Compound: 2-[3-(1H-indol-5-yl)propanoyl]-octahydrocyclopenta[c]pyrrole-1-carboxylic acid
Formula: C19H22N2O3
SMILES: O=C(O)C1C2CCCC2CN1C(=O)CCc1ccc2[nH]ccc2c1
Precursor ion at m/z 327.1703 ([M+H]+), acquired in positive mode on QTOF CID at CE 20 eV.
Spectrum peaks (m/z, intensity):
strong (>30%): 110.097 156.103 327.171
medium (5-30%): 130.066 172.077 281.166
Collision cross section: 178.9
